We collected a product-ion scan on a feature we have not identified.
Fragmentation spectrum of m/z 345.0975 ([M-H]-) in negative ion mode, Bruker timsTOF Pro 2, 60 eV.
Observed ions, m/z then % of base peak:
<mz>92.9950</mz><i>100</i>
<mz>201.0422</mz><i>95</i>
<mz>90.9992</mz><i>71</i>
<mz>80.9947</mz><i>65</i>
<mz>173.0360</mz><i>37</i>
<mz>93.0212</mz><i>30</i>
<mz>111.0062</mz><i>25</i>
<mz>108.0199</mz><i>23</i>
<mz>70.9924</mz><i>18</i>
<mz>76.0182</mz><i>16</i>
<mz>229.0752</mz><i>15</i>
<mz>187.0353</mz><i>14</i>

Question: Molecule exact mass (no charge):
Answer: 346.1053
Question: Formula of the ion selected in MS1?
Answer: C14H13F4N4O2-
Question: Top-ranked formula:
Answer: C14H14F4N4O2
Question: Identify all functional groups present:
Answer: amide, pyridine, pyrazole
Question: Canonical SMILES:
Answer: CCn1cc(NC(=O)c2ccc(OCC(F)(F)C(F)F)nc2)cn1
